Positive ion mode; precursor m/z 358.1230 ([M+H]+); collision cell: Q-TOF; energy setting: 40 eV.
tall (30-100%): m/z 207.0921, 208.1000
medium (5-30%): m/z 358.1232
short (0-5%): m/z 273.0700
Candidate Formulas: C18H16F5NO (+1.5 ppm), C23H16FNO2 (-2.2 ppm), C18H19N3O3S (+2.8 ppm), C13H24ClNO8 (-9.3 ppm); 86 CHNOPSFCl formulas within 10 ppm
Formula: C18H19N3O3S
Fragments: 273.0700 C14H13N2O2S+, 207.0921 C14H11N2+
Smiles: Cc1ccc2nc(-c3cccc(S(=O)(=O)N4CCOCC4)c3)cn2c1
